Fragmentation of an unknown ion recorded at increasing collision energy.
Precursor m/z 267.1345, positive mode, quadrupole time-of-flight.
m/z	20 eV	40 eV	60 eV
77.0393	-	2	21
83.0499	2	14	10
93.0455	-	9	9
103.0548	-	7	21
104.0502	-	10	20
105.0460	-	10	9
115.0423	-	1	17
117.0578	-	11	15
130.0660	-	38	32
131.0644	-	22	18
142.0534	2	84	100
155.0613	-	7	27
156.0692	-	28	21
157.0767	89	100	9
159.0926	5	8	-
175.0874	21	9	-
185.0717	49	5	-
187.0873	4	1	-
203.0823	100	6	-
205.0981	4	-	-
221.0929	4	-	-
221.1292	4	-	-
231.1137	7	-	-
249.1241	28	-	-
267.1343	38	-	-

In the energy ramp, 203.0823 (C11H11N2O2+) starts as the base peak and 142.0534 (C9H6N2+) ends as it.
1. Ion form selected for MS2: [M+H]+
2. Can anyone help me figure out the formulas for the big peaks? 249.1241 C13H17N2O3+; 203.0823 C11H11N2O2+; 185.0717 C11H9N2O+; 175.0874 C10H11N2O+; 157.0767 C10H9N2+; 156.0692 C10H8N2+; 155.0613 C10H7N2+; 142.0534 C9H6N2+
3. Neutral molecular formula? C13H18N2O4
4. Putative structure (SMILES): CCOC1CC(O)(CNc2cccc(C(=O)O)n2)C1
5. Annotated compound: 6-{[(3-ethoxy-1-hydroxycyclobutyl)methyl]amino}pyridine-2-carboxylic acid
